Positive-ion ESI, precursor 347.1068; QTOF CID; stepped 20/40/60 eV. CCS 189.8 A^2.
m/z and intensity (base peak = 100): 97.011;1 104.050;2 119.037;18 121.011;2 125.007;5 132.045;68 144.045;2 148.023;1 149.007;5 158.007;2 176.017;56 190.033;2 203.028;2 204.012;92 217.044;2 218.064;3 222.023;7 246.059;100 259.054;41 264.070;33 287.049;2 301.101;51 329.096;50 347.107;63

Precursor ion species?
[M+H]+
Which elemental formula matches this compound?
C17H18N2O4S
Elucidated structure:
CC(C)Oc1ccc(-c2nc(C(=O)NC3(C(=O)O)CC3)cs2)cc1
